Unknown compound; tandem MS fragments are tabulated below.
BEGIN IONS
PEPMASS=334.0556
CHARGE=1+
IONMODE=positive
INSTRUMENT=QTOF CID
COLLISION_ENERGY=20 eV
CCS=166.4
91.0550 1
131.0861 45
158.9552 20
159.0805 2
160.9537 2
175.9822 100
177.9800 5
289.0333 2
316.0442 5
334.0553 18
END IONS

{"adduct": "[M+H]+", "neutral_mass": "333.0477", "precursor_ion": "C15H17BrN3O+", "fragments": "316.0442 C15H15BrN3+, 175.9822 C4H7BrN3+, 158.9552 C4H4BrN2+, 131.0861 C10H11+", "neutral_losses": "H2O (water) to 316.0442", "formula": "C15H16BrN3O", "rdbe": "9", "groups": "amide; benzene ring; pyrazole; aryl bromide", "smiles": "O=C(NCc1[nH]ncc1Br)C1CCc2ccccc2C1"}
